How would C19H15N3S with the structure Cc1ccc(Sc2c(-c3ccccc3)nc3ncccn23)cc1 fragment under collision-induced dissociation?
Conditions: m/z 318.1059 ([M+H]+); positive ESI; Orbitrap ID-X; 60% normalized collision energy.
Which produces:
30-100%: 195.0790 [C12H9N3+]; 226.0434 [C12H8N3S+]; 227.0512 [C12H9N3S+] | 5-30%: 121.0105 [C7H5S+]; 148.0214; 182.0712; 194.0712 [C12H8N3+]; 196.0868 [C12H10N3+]; 199.0323; 318.1058 [C19H16N3S+]
